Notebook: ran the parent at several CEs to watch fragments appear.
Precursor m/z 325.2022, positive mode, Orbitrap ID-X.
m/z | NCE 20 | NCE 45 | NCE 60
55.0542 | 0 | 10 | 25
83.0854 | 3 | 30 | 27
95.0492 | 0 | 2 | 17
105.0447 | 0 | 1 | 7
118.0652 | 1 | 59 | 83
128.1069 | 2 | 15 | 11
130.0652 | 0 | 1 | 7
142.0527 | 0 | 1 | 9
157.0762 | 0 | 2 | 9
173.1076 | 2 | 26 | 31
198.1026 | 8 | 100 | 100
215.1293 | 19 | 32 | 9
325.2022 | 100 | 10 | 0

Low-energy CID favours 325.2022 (C19H25N4O+), whereas high-energy CID favours 198.1026 (C12H12N3+).
Q: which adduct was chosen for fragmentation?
[M+H]+
Which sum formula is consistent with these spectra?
C19H24N4O
Resolved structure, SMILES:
Cc1nn(-c2ccccc2)c(C)c1C=NNC(=O)C1CCCCC1
